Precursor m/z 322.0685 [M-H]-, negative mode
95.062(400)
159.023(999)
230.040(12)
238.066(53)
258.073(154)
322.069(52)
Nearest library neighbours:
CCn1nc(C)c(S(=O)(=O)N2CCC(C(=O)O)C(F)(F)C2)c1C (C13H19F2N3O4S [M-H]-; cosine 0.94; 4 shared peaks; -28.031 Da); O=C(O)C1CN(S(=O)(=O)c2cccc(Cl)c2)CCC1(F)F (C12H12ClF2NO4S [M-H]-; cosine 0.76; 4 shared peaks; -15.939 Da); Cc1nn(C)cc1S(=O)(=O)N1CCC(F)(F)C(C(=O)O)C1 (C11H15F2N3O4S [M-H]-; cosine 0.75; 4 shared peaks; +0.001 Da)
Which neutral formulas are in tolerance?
C11H15F2N3O4S (+2.0 ppm), C10H14FN3O8 (-2.2 ppm), C22H13NS (-3.4 ppm), C8H14ClF4N5O2 (-4.5 ppm); 75 CHNOPSFCl formulas within 10 ppm
Which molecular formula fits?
C11H15F2N3O4S
Anyone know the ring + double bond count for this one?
5
Present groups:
carboxylic acid; sulfonamide; piperidine; pyrazole
Resolved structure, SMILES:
CCn1cc(S(=O)(=O)N2CCC(C(=O)O)C(F)(F)C2)cn1
Instrument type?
Bruker timsTOF Pro 2
Collision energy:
20/40/60 eV combined
Collision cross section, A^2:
163.6
